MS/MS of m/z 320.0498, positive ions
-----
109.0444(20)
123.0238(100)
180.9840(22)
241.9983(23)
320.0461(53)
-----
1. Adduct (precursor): [M+H]+
2. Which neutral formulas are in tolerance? C14H10FN3O3S (-0.5 ppm), C12H12F2NO5P (+1.3 ppm), C10H13ClF3NO5 (-2.9 ppm), C7H16ClFN5O2PS (-3.0 ppm), C9H14ClN7S2 (-4.8 ppm); 40 CHNOPSFCl formulas within 5 ppm
3. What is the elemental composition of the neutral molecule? C14H10FN3O3S
4. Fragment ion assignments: 123.0238 C7H4FO+, 109.0444 C7H6F+
5. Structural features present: ketone, thioether, benzene ring, aryl fluoride
6. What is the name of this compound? 1-(4-fluorophenyl)-2-{[5-(5-methyl-1,2-oxazol-3-yl)-1,3,4-oxadiazol-2-yl]sulfanyl}ethanone
7. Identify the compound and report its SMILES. Cc1cc(-c2nnc(SCC(=O)c3ccc(F)cc3)o2)no1
8. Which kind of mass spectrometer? Orbitrap ID-X
9. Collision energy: NCE 20%
